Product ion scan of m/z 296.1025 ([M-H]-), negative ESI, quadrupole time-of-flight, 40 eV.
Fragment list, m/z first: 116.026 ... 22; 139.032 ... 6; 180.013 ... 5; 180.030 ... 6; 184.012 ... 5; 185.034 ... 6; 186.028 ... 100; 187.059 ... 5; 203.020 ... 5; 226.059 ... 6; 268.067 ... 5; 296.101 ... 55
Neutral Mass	297.1089
Formula	C14H14F3N3O
Rdbe	8
Smiles	N#Cc1ccc(C(F)(F)F)nc1NC1CCOC1C1CC1
Name	2-[(2-cyclopropyloxolan-3-yl)amino]-6-(trifluoromethyl)pyridine-3-carbonitrile
